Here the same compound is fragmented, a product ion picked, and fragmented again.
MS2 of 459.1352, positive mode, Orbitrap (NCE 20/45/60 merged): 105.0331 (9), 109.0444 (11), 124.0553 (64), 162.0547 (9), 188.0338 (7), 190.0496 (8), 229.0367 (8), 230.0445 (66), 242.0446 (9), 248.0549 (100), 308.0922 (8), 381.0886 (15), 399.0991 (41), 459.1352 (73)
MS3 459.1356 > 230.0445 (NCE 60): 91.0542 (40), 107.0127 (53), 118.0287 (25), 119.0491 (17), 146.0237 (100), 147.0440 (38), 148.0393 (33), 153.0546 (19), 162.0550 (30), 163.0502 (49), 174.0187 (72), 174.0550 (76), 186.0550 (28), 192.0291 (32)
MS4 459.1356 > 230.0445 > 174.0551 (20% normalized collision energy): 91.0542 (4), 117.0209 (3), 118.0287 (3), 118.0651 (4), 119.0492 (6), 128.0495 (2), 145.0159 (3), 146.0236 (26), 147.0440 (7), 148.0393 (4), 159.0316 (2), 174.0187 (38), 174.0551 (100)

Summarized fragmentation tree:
C26H20FN2O5+ -(C14H12FNO)-> C12H8NO4+ -(C2O2)-> C10H8NO2+
Question: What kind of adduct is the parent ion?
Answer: [M+H]+
Question: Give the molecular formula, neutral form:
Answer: C26H19FN2O5
Question: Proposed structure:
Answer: n1(CC(=O)Nc2ccc(F)cc2)cc(C(=O)c2ccccc2)c(=O)c2cc3c(cc21)OCCO3
